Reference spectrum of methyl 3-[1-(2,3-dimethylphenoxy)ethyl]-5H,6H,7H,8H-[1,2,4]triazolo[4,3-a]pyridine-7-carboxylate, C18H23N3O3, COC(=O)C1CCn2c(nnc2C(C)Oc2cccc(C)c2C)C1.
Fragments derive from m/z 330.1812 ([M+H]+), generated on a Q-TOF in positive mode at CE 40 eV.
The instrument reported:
209.116 64
208.109 100
194.093 4
150.103 67
148.088 10
